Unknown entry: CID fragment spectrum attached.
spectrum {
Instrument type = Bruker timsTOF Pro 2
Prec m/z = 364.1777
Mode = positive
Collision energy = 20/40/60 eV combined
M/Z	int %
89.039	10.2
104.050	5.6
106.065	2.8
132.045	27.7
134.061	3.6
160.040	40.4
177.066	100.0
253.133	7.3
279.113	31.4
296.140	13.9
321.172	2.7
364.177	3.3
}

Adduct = [M+H]+
Formula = C20H21N5O2
Smiles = NC(=O)NCc1ccc(C(=O)NCc2ccc(Cn3cccn3)cc2)cc1
